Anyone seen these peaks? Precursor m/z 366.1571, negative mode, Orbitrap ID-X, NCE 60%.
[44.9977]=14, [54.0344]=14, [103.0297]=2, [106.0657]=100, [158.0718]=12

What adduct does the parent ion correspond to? [M+HCOO]-. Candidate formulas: C18H19N5O (-0.2 ppm), C10H20F5N5O (+0.3 ppm), C12H24ClF4N3 (-1.8 ppm), C15H28FNOS2 (-2.3 ppm); 13 CHNOPSFCl formulas within 5 ppm. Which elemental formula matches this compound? C18H19N5O. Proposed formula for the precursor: C19H20N5O3-. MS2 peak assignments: 158.0718 C9H8N3-, 106.0657 C7H8N-. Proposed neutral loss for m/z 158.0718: C10H12N2O3. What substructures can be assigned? urea, benzene ring, pyridine, pyrazole. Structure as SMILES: Cc1ccccc1NC(=O)NCc1cc(-c2ccncc2)nn1C.
